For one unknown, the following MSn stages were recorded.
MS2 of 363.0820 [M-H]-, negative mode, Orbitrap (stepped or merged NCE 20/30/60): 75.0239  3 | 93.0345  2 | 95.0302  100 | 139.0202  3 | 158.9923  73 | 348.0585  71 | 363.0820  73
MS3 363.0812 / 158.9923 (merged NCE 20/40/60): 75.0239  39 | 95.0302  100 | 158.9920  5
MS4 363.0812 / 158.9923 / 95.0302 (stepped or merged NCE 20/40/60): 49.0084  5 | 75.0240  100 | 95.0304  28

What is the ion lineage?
C17H16FN2O4S-, minus C11H12N2O2 gives C6H4FO2S-, minus O2S gives C6H4F-
Question: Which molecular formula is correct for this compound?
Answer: C17H17FN2O4S
Question: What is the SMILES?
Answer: COc1ccc(NS(=O)(=O)c2ccccc2F)cc1N1CCCC1=O
